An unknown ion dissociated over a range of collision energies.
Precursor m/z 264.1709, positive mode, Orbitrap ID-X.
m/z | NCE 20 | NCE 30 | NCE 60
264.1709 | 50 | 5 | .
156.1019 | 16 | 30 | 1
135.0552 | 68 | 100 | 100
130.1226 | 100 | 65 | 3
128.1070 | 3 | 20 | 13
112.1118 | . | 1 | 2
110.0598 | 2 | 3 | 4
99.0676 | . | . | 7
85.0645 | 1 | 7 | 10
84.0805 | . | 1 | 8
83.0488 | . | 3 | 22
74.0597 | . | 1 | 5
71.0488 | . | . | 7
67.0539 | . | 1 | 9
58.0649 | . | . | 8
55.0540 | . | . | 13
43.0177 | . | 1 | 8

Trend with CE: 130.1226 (C7H16NO+) dominant early, 135.0552 (C7H7N2O+) dominant late.
1. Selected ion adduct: [M+H]+
2. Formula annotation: C14H21N3O2
3. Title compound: 3-ethyl-1-(3-methylpyridin-4-yl)-3-[(oxolan-2-yl)methyl]urea
4. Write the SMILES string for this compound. n1ccc(NC(=O)N(CC)CC2CCCO2)c(C)c1
